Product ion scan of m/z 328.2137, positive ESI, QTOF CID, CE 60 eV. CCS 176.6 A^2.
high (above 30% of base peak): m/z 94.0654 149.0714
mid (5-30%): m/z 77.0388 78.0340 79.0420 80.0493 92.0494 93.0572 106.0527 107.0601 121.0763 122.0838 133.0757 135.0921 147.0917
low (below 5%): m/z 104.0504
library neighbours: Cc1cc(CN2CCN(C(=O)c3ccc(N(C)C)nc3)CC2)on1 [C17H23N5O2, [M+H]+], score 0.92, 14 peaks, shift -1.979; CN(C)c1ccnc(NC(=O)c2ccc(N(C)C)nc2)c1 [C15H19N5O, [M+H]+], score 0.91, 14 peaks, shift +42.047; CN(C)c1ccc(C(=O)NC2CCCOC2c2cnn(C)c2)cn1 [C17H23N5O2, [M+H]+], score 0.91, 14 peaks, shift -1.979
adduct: [M+H]+
formula: C18H25N5O
fragments: 149.0714 C8H9N2O+; 122.0838 C7H10N2+; 121.0763 C7H9N2+; 106.0527 C6H6N2+; 94.0654 C6H8N+
rdbe: 9
smiles: Cc1nn(C)c(C)c1C1CCCN1C(=O)c1ccc(N(C)C)nc1
